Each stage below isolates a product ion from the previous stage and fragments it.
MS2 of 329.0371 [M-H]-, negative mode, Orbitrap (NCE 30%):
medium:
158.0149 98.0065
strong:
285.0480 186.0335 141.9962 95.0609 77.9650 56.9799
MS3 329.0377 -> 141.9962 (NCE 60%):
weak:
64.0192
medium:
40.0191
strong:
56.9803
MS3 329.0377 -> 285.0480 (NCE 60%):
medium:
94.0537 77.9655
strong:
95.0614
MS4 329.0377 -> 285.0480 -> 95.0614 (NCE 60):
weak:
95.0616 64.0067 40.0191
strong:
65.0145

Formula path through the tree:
C11H13N4O4S2- -(C6H9N3O2S)-> C5H4NO2S-
C11H13N4O4S2- -(CO2)-> C10H13N4O2S2- -(C5H6N2O2S2)-> C5H7N2-
Assigned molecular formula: C11H14N4O4S2
Any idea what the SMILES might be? Cc1n[nH]c(C)c1S(=O)(=O)NCCc1nc(C(=O)O)cs1
